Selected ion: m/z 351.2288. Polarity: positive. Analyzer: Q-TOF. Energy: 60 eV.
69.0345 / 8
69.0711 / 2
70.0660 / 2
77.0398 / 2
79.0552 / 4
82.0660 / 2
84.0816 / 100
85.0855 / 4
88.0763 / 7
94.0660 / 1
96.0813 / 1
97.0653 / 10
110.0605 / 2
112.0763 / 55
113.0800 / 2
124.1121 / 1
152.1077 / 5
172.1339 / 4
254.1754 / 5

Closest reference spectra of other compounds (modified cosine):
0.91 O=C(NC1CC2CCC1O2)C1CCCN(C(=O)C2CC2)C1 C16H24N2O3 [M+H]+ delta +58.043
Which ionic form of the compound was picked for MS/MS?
[M+H]+
Formulas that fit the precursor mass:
C19H30N2O4 (+2.8 ppm), C13H31N6O3P (+5.7 ppm), C14H28F2N6O2 (-7.6 ppm), C19H33ClF2O (+7.8 ppm); 26 CHNOPSFCl formulas within 10 ppm
Give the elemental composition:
C19H30N2O4
Report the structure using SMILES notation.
CC1CN(C(=O)C2CCCN(C(=O)C3CC3)C2)CC2(CCCOC2)O1
